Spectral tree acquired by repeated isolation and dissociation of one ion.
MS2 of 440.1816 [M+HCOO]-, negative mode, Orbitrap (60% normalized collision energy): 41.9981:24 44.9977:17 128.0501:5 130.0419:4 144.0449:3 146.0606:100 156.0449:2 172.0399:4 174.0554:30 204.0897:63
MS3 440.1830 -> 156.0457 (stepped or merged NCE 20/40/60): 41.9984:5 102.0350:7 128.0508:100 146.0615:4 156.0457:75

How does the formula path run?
C23H26N3O6- -(C13H20N2O5)-> C10H6NO-
{"formula": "C22H25N3O4", "smiles": "COc1ccc(C(=O)N2CCCC2)cc1NC(=O)NC1c2ccccc2CC1O"}
